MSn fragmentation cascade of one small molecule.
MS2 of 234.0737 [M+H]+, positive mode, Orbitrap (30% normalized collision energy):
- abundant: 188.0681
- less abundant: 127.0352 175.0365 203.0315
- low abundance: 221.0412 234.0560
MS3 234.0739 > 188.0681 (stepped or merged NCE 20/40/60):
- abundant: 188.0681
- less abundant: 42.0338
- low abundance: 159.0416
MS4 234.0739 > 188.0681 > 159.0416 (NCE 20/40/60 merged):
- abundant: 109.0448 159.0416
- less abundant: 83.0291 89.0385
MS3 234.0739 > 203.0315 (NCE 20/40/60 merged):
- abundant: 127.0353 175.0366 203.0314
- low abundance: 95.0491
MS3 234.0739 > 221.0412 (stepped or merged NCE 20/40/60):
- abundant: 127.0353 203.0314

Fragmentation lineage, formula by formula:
C10H11F3NO2+ -(CH2O2)-> C9H9F3N+ -(CH3N)-> C8H6F3+
C10H11F3NO2+ -(CH5N)-> C9H6F3O2+
{"formula": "C10H10F3NO2", "smiles": "CNC(C(=O)O)c1ccc(C(F)(F)F)cc1"}
